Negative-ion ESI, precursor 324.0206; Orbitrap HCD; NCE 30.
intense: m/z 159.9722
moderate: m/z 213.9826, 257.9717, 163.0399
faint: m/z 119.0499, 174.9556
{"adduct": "[M-H]-", "formula": "C15H13Cl2NO3", "smiles": "O=C(O)C1C2C=CC(C2)C1C(=O)Nc1ccc(Cl)c(Cl)c1"}
